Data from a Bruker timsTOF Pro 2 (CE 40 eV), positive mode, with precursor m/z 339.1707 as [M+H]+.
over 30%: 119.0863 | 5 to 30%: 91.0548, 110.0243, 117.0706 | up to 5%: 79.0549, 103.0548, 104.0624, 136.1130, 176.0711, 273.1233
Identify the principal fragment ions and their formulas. 273.1233 C15H17N2O3+; 119.0863 C9H11+; 117.0706 C9H9+; 110.0243 C5H4NO2+; 91.0548 C7H7+. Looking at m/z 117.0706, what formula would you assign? C9H9+. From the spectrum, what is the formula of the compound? C20H22N2O3. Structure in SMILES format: Cc1ccc(CCNC(=O)CN2C(=O)C3C4C=CC(C4)C3C2=O)cc1.
